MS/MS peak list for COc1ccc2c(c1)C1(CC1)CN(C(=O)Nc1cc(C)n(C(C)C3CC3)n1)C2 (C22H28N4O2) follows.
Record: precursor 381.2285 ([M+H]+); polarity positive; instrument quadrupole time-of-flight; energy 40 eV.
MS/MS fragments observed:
above 30% of base peak: m/z 124.0508 [C5H6N3O+] 158.0728 [C9H8N3+] 173.0967 [C12H13O+] 188.1075 [C12H14NO+] 190.1230 [C12H16NO+]
5-30%: m/z 69.0695 [C5H9+] 141.0706 [C11H9+] 160.0759 [C10H10NO+] 192.1136 [C10H14N3O+]
below 5%: m/z 133.0652 [C9H9O+] 136.0505 [C6H6N3O+] 142.0776 [C11H10+] 143.0852 [C11H11+] 145.0653 [C10H9O+] 313.1656 [C17H21N4O2+]
CCS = 203.6
